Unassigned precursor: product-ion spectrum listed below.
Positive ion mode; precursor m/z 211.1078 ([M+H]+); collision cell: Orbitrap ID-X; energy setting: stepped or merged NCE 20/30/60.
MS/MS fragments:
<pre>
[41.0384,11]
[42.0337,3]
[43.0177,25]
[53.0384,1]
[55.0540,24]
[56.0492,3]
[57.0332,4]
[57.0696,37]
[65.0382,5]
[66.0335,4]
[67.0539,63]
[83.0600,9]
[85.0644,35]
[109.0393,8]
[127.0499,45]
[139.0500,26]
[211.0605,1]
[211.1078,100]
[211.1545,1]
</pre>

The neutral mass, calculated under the [M+H]+ assumption, is 211.1078 - 1.0073 = 210.1005 Da.
At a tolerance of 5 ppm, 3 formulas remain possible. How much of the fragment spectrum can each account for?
C10H14N2O3 +0.4 ppm, 100%
C8H16F2N2S +1.4 ppm, 50%
C5H15ClN6O +4.5 ppm, 55%
Scoring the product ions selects C10H14N2O3 (mass error +0.4 ppm, RDBE 5).
Consistent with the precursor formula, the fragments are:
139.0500 C6H7N2O2+, loss of C4H8O
127.0499 C5H7N2O2+, loss of C5H8O
85.0644 C5H9O+, loss of C5H6N2O2
67.0539 C5H7+, loss of C5H8N2O3
57.0696 C4H9+, loss of C6H6N2O3; butyl cation
55.0540 C4H7+, loss of C6H8N2O3
43.0177 C2H3O+, loss of C8H12N2O2
Substructures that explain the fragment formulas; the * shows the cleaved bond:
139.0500 *C(*)n1ncc(C(=O)O)c1C
127.0499 *n1ncc(C(=O)O)c1C
85.0644 *C1CCOCC1
Answer: C10H14N2O3, c1nn(C2CCOCC2)c(C)c1C(=O)O
